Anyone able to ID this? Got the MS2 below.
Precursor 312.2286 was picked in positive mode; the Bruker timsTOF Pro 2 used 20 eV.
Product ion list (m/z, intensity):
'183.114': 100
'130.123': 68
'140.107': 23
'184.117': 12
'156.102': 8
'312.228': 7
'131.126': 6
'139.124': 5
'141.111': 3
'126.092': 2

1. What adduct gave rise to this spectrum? [M+H]+
2. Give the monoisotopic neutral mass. 311.2209
3. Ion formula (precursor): C16H30N3O3+
4. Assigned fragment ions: 183.114 C9H15N2O2+; 156.102 C8H14NO2+; 140.107 C8H14NO+; 139.124 C8H15N2+; 130.123 C7H16NO+
5. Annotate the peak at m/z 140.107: C8H14NO+
6. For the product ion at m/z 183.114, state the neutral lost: C7H15NO
7. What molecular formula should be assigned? C16H29N3O3
8. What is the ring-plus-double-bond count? 4
9. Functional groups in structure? amide; urea; morpholine
10. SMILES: C1(C(=O)NC)CCC(NC(=O)N2CC(C)OC(CC)C2)CC1
